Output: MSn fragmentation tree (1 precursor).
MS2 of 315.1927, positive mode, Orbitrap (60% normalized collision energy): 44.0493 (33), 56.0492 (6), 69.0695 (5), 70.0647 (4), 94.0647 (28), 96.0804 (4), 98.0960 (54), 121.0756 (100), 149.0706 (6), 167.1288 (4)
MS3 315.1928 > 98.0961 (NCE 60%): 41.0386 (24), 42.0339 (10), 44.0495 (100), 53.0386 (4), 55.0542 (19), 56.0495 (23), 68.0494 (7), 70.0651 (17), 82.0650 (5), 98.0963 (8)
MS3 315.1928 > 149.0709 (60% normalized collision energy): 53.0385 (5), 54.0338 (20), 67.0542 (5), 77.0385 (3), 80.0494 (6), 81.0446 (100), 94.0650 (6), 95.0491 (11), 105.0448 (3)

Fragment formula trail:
C16H23N6O+ -(C10H11N5O)-> C6H12N+
C16H23N6O+ -(C8H14N4)-> C8H9N2O+
ADDUCT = [M+H]+
FORMULA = C16H22N6O
SMILES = O=C(C1CCc2cn[nH]c2C1)N1CCCC(Cn2ccnn2)C1
